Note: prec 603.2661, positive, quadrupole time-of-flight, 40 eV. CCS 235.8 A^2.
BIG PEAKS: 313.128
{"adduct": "[2M+Na]+", "formula": "C14H18N4O3", "fragments": "313.128 C14H18N4NaO3+"}
